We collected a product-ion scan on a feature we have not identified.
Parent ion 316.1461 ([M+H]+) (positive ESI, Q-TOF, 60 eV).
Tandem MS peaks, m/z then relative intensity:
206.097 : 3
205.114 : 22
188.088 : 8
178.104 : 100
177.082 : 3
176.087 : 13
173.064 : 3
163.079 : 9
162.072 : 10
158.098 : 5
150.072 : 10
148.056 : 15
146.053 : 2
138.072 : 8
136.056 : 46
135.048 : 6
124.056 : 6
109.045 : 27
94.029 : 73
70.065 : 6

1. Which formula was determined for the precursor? C17H19FN3O2+
2. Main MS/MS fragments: 205.114 C12H14FN2+, 178.104 C11H13FN+, 176.087 C11H11FN+, 150.072 C9H9FN+, 148.056 C9H7FN+, 136.056 C8H7FN+, 109.045 C7H6F+, 94.029 C5H4NO+
3. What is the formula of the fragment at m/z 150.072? C9H9FN+
4. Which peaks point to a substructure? 109.045 = fluorobenzyl
5. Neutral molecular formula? C17H18FN3O2
6. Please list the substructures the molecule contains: amide, lactam, benzene ring, aryl fluoride
7. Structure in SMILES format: c1cc(N2CCCC(NC(=O)c3ccc[nH]3)C2=O)c(C)cc1F
8. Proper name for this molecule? N-[1-(4-fluoro-2-methylphenyl)-2-oxopiperidin-3-yl]-1H-pyrrole-2-carboxamide
